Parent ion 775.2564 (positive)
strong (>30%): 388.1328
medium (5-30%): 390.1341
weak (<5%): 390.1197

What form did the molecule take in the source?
[2M+H]+
Candidate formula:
C19H21N3O4S
MS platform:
Bruker timsTOF Pro 2
Collision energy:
20 eV
Collision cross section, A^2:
274.8
